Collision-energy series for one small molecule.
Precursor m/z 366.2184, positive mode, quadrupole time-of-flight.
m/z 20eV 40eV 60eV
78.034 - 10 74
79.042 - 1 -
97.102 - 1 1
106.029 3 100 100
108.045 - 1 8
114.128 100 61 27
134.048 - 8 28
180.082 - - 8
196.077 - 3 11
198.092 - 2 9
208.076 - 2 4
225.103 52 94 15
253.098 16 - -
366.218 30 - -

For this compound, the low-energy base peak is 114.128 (C7H16N+) and the high-energy base peak is 106.029 (C6H4NO+).
1. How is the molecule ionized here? [M+H]+
2. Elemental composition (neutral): C22H27N3O2
3. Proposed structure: O=C(NC(Cc1ccccc1)C(=O)N1CCCCCCC1)c1cccnc1
4. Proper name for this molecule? N-[1-(azocan-1-yl)-1-oxo-3-phenylpropan-2-yl]pyridine-3-carboxamide
